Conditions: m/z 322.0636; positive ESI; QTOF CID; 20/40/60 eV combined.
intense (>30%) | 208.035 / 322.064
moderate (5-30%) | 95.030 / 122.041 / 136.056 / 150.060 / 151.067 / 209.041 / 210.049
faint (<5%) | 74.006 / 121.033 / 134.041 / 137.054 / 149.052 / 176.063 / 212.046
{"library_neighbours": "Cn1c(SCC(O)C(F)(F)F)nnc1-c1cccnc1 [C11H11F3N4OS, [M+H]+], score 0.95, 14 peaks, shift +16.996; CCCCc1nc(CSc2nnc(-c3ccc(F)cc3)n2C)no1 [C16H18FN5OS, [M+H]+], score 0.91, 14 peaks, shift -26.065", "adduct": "[M+H]+", "formula": "C12H11F4N3OS", "precursor_ion": "C12H12F4N3OS+", "fragments": "210.049 C9H9FN3S+, 208.035 C6H8F2N3OS+, 95.030 C3H5F2O+", "smiles": "n1(C)c(SCC(O)C(F)(F)F)nnc1-c1ccc(F)cc1", "name": "1,1,1-trifluoro-3-{[5-(4-fluorophenyl)-4-methyl-4H-1,2,4-triazol-3-yl]sulfanyl}propan-2-ol"}
